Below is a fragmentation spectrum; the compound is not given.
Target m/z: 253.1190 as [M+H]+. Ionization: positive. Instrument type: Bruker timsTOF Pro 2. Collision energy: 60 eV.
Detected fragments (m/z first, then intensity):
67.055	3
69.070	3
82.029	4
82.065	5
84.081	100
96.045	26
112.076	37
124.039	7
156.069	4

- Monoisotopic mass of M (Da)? 252.1110
- Best-matching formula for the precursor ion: C12H17N2O4+
- Major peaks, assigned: 124.039 C6H6NO2+; 112.076 C6H10NO+; 96.045 C5H6NO+; 84.081 C5H10N+; 82.065 C5H8N+
- Looking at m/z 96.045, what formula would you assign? C5H6NO+
- The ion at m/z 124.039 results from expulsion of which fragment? C6H11NO2
- Notable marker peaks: 84.081 = tetrahydropyridinium (piperidine type)
- From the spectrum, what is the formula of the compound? C12H16N2O4
- What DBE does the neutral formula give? 6
- Contained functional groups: carboxylic acid; amide; piperidine
- Report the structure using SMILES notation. Cc1cc(CC(=O)N2CCCC(C(=O)O)C2)no1
